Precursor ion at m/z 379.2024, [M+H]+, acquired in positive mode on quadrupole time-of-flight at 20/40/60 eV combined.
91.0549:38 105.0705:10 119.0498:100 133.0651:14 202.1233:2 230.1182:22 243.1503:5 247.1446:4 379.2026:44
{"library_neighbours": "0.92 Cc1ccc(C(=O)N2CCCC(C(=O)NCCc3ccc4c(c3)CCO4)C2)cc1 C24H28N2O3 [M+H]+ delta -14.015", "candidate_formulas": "C17H31ClF4O2 (+0.7 ppm), C23H26N2O3 (+2.1 ppm), C13H27FN8O2S (-2.8 ppm), C11H23F5N8O (+9.6 ppm); 62 CHNOPSFCl formulas within 10 ppm", "formula": "C23H26N2O3", "smiles": "Cc1ccc(C(=O)N2CCCC(C(=O)NCc3ccc4c(c3)COC4)C2)cc1"}
